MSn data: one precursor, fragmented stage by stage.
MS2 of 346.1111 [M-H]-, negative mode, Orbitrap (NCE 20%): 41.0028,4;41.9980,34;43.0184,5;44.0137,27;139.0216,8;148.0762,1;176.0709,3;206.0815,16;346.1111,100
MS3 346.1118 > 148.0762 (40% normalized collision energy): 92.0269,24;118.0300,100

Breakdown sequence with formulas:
C18H20NO4S- -(C9H10O3S)-> C9H10NO-
{"formula": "C18H21NO4S", "smiles": "COc1ccc(C(CCO)NC(=O)c2cc3c(s2)CCOC3)cc1"}
